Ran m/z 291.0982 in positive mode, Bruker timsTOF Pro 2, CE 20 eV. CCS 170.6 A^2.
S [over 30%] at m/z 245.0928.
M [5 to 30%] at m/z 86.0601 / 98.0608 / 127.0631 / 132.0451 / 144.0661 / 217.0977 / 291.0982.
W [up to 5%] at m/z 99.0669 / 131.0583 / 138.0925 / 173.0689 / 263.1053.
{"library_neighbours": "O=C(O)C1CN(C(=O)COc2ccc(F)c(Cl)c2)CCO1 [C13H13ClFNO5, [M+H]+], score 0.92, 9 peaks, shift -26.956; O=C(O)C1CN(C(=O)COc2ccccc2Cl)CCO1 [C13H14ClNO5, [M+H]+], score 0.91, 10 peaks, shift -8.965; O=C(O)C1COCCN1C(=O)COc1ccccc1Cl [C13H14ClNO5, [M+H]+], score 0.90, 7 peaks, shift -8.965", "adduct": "[M+H]+", "candidate_formulas": "C14H14N2O5 (+2.2 ppm), C7H12ClFN10 (-3.4 ppm), C15H15FN2OS (+6.9 ppm), C7H14F4N6S (-9.5 ppm); 45 CHNOPSFCl formulas within 10 ppm", "formula": "C14H14N2O5", "neutral_losses": "CH2O2 (formic acid (or H2O + CO)) to 245.0928", "smiles": "N#Cc1ccc(OCC(=O)N2CCOC(C(=O)O)C2)cc1"}
